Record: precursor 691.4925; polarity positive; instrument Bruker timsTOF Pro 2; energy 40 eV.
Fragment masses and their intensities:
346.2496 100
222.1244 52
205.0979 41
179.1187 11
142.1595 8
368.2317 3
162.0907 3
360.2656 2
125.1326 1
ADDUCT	[2M+H]+
NEUTRAL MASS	345.2416
FORMULA	C20H31N3O2
SMILES	C1(C)(C)CCC(NC(=O)NCCc2ccc(NC(C)=O)cc2)C(C)C1
